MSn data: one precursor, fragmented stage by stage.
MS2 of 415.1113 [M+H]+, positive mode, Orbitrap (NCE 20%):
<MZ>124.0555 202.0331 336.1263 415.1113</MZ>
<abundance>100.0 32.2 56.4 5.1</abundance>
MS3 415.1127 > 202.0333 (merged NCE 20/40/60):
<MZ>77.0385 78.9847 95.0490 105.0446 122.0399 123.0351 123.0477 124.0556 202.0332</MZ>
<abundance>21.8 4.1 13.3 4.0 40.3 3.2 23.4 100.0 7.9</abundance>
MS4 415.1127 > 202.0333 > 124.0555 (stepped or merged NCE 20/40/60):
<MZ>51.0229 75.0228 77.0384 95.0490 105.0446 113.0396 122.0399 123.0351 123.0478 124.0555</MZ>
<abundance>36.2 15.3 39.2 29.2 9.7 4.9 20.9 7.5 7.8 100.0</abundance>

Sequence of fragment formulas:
C21H20FN2O4S+ -(C13H11NO2)-> C8H9FNO2S+ -(CH2O2S)-> C7H7FN+
- MolecularFormula: C21H19FN2O4S
- Give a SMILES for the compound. C(=O)(CN(c1ccccc1F)S(C)(=O)=O)Nc1ccc(Oc2ccccc2)cc1
